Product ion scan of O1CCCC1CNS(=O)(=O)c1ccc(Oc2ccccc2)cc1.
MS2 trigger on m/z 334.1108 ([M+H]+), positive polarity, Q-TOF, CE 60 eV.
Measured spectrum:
# + below 5%
84.081	91.054	128.062	129.070	168.057
# ++ 5-30%
77.039
# +++ above 30% of base peak
115.055	141.070
